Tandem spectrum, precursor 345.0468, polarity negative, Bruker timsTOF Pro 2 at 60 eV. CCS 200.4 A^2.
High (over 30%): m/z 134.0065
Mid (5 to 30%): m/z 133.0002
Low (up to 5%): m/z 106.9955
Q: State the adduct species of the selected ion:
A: [M-H]-
Q: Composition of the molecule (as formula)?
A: C17H15ClN2O2S
Q: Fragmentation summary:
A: 134.0065 C7H4NS-, 133.0002 C7H3NS-
Q: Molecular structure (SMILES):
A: O=C(NCC(CO)c1ccc(Cl)cc1)c1snc2ccccc12
